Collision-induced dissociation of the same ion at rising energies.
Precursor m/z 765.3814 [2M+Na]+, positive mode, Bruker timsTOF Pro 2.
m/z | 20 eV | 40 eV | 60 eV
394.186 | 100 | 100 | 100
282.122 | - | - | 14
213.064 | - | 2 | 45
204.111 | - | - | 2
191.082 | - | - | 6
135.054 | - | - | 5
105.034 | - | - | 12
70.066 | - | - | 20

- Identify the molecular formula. C19H25N5O3
- Enter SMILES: CC(C)c1nc(C2CCCN2C(=O)NCCNC(=O)c2ccccc2)no1
- What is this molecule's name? N-[2-({2-[5-(propan-2-yl)-1,2,4-oxadiazol-3-yl]pyrrolidine-1-carbonyl}amino)ethyl]benzamide
